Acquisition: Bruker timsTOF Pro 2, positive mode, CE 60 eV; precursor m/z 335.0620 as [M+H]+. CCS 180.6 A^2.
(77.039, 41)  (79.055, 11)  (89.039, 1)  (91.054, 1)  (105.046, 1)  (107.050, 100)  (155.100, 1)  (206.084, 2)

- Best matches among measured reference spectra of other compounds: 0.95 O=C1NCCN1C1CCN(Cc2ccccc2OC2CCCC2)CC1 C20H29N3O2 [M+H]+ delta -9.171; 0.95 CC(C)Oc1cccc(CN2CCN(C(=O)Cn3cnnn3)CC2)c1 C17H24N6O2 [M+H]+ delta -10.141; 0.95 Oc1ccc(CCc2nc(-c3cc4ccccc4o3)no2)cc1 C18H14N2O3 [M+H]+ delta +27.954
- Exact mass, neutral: 334.0543
- Formulas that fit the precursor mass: C9H15FO12 (-0.1 ppm), C8H17Cl2FN6OS (+0.5 ppm), C16H15ClN2O2S (+1.3 ppm), C11H15ClF4N2OS (+5.2 ppm); 106 CHNOPSFCl formulas within 10 ppm
- State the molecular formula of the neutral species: C16H15ClN2O2S
- Main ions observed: 79.055 C6H7+; 77.039 C6H5+
- Resolved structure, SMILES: CCS(=O)(=O)c1ccc(CNc2c(Cl)cccc2C#N)cc1
